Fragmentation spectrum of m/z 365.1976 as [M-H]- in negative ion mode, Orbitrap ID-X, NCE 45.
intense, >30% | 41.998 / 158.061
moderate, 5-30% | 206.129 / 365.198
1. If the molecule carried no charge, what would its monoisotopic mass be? 366.2056
2. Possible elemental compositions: C21H26N4O2 (-1.9 ppm), C14H23FN10O (+2.3 ppm), C15H32Cl2N6 (-4.6 ppm), C19H25F3N4 (+4.8 ppm); 22 CHNOPSFCl formulas within 5 ppm
3. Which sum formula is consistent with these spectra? C21H26N4O2
4. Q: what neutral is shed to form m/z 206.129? C10H9NO
5. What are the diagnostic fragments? 41.998 = cyanate
6. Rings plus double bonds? 11
7. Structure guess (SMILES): Cn1cc(C(=O)NCCC2C(=O)Nc3ccccc32)c(C2CCCCC2)n1
